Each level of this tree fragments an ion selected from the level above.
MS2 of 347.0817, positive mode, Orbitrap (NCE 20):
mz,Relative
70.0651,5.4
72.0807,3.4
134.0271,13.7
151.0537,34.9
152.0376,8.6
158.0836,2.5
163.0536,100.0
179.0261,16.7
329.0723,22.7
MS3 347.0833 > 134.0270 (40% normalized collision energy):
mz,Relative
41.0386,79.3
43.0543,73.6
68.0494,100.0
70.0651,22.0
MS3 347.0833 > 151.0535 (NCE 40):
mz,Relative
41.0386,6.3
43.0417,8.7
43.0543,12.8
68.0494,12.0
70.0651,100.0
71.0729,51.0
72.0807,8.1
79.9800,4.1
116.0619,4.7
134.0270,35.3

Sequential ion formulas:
C14H20ClN2O4S+ -(C10H12ClNO2)-> C4H8NO2S+
C14H20ClN2O4S+ -(C10H9ClO2)-> C4H11N2O2S+
Q: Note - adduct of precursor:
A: [M+H]+
Q: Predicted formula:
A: C14H19ClN2O4S
Q: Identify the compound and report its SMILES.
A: O=C(O)C(CNS(=O)(=O)N1CCCC1)Cc1ccc(Cl)cc1
